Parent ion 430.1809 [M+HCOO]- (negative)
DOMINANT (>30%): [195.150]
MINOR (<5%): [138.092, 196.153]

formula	C21H27N3O2S
fragments	195.150 C11H19N2O-
rdbe	10
name	1-acetyl-N-[(1-benzothiophen-3-yl)methyl]-1,4-diazaspiro[5.5]undecane-4-carboxamide
smiles	CC(=O)N1CCN(C(=O)NCc2csc3ccccc23)CC12CCCCC2
instrument	Bruker timsTOF Pro 2
collision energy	40 eV
ccs	203.5
